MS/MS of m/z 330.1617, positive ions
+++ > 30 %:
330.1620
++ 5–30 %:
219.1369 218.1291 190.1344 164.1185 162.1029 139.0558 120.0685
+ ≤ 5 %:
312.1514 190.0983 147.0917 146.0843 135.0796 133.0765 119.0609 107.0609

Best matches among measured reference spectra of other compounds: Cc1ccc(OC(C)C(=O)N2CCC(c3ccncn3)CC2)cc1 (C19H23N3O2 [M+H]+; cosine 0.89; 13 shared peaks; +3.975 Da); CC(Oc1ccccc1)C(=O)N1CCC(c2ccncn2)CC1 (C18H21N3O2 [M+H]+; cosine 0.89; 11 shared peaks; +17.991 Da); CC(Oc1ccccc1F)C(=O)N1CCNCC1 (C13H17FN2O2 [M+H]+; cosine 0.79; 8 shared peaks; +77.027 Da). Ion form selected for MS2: [M+H]+. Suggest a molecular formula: C18H20FN3O2. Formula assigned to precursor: C18H21FN3O2+. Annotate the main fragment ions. 190.1344 C11H16N3+; 164.1185 C9H14N3+; 162.1029 C9H12N3+. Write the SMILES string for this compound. c1ccc(OC(C)C(=O)N2CCC(c3ccncn3)CC2)c(F)c1. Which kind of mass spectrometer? Bruker timsTOF Pro 2. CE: 20 eV. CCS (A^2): 176.2.
